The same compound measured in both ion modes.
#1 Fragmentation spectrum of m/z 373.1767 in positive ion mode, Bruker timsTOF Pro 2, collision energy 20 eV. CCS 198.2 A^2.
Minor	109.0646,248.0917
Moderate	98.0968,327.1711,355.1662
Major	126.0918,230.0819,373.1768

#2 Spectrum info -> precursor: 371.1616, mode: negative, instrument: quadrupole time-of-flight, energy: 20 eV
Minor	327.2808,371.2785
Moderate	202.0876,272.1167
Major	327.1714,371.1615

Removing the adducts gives 372.1694 from 373.1767 as [M+H]+; 372.1689 from 371.1616 as [M-H]-.
Q: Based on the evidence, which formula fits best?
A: C20H24N2O5
Q: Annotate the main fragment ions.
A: from the [M+H]+ precursor, 355.1662 C20H23N2O4+, 327.1711 C19H23N2O3+, 230.0819 C13H12NO3+, 126.0918 C7H12NO+, 98.0968 C6H12N+
Q: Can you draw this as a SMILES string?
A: CCCCN1C(=O)c2ccc(C(=O)N3CC(C(=O)O)CCC3C)cc2C1=O
